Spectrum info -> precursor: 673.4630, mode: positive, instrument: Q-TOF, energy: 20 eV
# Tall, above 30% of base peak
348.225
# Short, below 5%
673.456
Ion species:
[2M+Na]+
State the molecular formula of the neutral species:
C17H31N3O3
Product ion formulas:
348.225 C17H31N3NaO3+
